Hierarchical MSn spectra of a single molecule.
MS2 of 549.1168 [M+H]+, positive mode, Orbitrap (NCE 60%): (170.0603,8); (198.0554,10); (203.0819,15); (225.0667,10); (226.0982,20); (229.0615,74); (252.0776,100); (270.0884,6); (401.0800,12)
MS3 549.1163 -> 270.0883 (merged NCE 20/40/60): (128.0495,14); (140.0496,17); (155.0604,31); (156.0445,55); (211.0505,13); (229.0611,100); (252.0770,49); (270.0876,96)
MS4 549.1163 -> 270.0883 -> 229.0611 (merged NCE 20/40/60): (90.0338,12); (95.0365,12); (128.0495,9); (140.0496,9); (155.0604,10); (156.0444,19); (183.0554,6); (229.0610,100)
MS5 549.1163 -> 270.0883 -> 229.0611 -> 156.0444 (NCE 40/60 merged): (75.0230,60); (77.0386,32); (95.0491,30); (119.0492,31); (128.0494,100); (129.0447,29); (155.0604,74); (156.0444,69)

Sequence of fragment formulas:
C23H17F8N4O3+ -(C9H5F8N)-> C14H12N3O3+ -(C2H3N)-> C12H9N2O3+
Q: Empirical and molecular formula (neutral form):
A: C23H16F8N4O3
Q: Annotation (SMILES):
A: CNC(=O)c1cc(Oc2ccc(NC(=O)Nc3cc(C(F)(C(F)(F)F)C(F)(F)F)ccc3F)cc2)ccn1
Q: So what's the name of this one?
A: APS6-45
